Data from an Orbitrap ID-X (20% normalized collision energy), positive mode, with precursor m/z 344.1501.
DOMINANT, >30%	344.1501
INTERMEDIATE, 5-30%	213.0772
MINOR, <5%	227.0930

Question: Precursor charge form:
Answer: [M+H]+
Question: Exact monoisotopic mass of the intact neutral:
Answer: 343.1433
Question: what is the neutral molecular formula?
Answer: C20H17N5O
Question: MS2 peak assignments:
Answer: 213.0772 C11H9N4O+
Question: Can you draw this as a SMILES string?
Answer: c1coc(-c2ccnc3nc(CCCc4c[nH]c5ccccc45)nn23)c1
Question: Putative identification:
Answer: 7-(2-furyl)-2-[3-(1H-indol-3-yl)propyl][1,2,4]triazolo[1,5-a]pyrimidine
